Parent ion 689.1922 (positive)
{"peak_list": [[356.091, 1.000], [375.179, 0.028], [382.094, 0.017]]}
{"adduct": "[2M+Na]+", "formula": "C17H16FNO5", "instrument": "Bruker timsTOF Pro 2", "collision_energy": "20 eV", "ccs": "253.6"}
